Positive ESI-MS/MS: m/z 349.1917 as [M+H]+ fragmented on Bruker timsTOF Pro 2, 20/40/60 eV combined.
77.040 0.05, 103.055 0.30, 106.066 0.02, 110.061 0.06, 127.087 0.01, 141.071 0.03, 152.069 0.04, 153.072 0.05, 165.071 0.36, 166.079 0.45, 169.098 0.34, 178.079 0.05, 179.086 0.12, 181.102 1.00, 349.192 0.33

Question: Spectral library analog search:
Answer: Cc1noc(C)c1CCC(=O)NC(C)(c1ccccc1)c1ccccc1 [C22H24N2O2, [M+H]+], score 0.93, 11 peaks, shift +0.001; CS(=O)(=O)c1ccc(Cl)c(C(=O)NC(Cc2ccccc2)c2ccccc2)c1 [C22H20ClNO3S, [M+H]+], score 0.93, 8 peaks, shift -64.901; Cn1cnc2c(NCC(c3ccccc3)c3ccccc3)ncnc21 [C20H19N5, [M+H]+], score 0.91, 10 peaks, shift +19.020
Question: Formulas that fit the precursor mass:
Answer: C15H29F4O2P (+0.8 ppm), C22H24N2O2 (+1.9 ppm), C14H25F5N2O2 (+2.3 ppm), C14H29ClN6S (-5.4 ppm), C16H29ClN2O4 (+8.2 ppm); 41 CHNOPSFCl formulas within 10 ppm
Question: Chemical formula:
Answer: C22H24N2O2
Question: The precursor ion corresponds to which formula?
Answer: C22H25N2O2+
Question: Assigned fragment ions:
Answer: 181.102 C14H13+; 179.086 C14H11+; 178.079 C14H10+; 169.098 C8H13N2O2+; 110.061 C6H8NO+; 103.055 C8H7+; 77.040 C6H5+
Question: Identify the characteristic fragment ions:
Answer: 77.040 = phenyl
Question: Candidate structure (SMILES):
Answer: Cc1noc(C)c1CCC(=O)NC(Cc1ccccc1)c1ccccc1
